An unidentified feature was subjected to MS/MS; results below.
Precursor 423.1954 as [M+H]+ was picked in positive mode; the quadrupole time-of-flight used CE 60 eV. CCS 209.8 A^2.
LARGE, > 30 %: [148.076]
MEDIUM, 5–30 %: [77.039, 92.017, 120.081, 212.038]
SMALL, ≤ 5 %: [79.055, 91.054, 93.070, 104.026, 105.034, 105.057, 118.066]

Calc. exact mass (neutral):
422.1875
Ion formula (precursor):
C21H31N2O5S+
Major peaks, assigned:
212.038 C9H10NO3S+; 148.076 C9H10NO+; 120.081 C8H10N+; 92.017 C2H6NOS+; 77.039 C6H5+
Formula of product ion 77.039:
C6H5+
Anyone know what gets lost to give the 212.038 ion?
C12H21NO2
Substructure-indicative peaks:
105.034 = benzoyl, 77.039 = phenyl
Which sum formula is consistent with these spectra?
C21H30N2O5S
double_bond_equivalents:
8
Functional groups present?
ester; amide; sulfonamide; benzene ring; pyrrolidine
Candidate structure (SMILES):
CN(C)S(=O)(=O)c1ccc(C(=O)OCC(=O)N2CC3(C)CC2CC(C)(C)C3)cc1
